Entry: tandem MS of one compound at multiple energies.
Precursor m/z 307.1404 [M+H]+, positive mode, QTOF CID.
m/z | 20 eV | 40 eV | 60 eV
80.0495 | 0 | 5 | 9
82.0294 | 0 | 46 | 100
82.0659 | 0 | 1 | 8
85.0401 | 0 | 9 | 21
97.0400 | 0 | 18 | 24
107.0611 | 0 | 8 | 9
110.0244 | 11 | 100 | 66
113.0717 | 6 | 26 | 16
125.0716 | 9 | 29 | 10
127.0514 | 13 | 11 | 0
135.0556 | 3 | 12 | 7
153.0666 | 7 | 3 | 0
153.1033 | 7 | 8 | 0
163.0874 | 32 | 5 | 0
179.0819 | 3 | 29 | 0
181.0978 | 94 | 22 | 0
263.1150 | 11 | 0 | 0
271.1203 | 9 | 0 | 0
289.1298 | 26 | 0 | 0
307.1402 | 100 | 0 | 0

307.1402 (C14H19N4O4+) dominates at low energy and 82.0294 (C4H4NO+) at high energy.
Formula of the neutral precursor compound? C14H18N4O4. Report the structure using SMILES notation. CCn1cc(OC2COCC2NC(=O)c2ocnc2C)cn1. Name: N-[(3S,4S)-4-[(1-ethyl-1H-pyrazol-4-yl)oxy]oxolan-3-yl]-4-methyl-1,3-oxazole-5-carboxamide.
